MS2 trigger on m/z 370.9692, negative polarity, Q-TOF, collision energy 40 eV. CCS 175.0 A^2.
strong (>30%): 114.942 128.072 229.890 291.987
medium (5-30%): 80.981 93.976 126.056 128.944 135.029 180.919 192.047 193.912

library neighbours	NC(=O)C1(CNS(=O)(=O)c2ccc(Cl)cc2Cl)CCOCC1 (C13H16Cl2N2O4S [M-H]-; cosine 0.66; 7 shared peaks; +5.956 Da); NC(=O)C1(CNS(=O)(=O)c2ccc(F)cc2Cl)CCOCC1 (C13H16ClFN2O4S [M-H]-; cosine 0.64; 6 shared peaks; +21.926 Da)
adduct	[M-H]-
candidate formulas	C12H6ClF5N2O2S (+1.6 ppm), C11H14Cl2N2O4S2 (-2.0 ppm), C11H6Cl2N6O5 (-3.2 ppm), C16H11Cl2FO3S (-6.8 ppm), C13H12Cl2F2O4S (-9.9 ppm); 176 CHNOPSFCl formulas within 10 ppm
formula	C11H14Cl2N2O4S2
groups	amide, sulfonamide, thiophene, aryl chloride
smiles	C(N)(=O)C1(CNS(=O)(=O)c2cc(Cl)sc2Cl)CCOCC1
name	4-[(2,5-dichlorothiophene-3-sulfonamido)methyl]oxane-4-carboxamide
